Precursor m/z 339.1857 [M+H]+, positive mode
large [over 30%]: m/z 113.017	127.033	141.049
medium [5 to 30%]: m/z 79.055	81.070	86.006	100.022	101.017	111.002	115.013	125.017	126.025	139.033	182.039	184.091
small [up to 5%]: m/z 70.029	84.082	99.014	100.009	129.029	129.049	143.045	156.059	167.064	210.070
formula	C16H26N4O2S
precursor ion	C16H27N4O2S+
smiles	COC1CC(NC(=O)N2CCCN(c3nccs3)CC2)C1(C)C
instrument	Bruker timsTOF Pro 2
collision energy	60 eV
ccs	176.7
